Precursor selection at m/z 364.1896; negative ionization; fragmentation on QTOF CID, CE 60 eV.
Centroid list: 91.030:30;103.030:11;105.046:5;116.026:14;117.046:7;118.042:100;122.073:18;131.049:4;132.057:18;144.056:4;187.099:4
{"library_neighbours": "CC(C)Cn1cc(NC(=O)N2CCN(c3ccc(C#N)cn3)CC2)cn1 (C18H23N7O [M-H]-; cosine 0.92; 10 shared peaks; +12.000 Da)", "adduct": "[M-H]-", "formula": "C19H23N7O", "fragments": "132.057 C7H6N3-; 122.073 C6H8N3-; 118.042 C6H4N3-; 117.046 C7H5N2-; 116.026 C6H2N3-; 105.046 C6H5N2-; 103.030 C6H3N2-; 91.030 C5H3N2-", "smiles": "CCn1nc(NC(=O)N2CCN(c3ccc(C#N)cn3)CC2)cc1C1CC1", "name": "4-(5-cyanopyridin-2-yl)-N-(5-cyclopropyl-1-ethyl-1H-pyrazol-3-yl)piperazine-1-carboxamide"}
